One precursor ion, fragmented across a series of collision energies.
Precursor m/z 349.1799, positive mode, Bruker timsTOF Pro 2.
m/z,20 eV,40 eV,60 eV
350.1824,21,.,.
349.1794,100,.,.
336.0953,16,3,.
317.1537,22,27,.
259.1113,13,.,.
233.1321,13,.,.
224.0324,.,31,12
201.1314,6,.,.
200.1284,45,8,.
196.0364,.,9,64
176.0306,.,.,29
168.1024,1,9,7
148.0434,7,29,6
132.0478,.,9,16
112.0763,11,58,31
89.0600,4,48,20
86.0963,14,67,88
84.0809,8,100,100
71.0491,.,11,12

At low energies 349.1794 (C15H29N2O5S+) dominates the spectrum; 84.0809 (C5H10N+) does so at high energies.
1. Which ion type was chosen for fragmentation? [M+H]+
2. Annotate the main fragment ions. 317.1537 C14H25N2O4S+; 259.1113 C11H19N2O3S+; 233.1321 C10H21N2O2S+; 200.1284 C10H18NO3+; 148.0434 C5H10NO2S+; 132.0478 C5H10NOS+; 112.0763 C6H10NO+; 89.0600 C4H9O2+
3. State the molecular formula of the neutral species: C15H28N2O5S
4. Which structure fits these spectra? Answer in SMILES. COCC(C)(O)C(=O)N1CCC(S(=O)(=O)N2CCCCC2)CC1
